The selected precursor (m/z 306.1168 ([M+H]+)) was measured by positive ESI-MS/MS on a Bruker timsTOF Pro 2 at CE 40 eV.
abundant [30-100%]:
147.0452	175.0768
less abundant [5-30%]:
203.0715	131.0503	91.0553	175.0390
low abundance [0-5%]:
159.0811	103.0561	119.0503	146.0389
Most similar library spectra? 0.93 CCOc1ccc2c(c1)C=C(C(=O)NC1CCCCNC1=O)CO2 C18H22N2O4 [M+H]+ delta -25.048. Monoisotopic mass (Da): 305.1086. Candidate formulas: C11H22F3NOS2 (+0.1 ppm), C16H19NO3S (+3.1 ppm), C13H18ClF2N3O (-3.7 ppm); 38 CHNOPSFCl formulas within 10 ppm. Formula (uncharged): C16H19NO3S. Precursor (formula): C16H20NO3S+. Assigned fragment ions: 203.0715 C12H11O3+, 175.0768 C11H11O2+, 147.0452 C9H7O2+. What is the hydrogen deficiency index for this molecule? 8. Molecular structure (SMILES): C1(C(=O)N2CCSCC2)=Cc2cc(OCC)ccc2OC1.
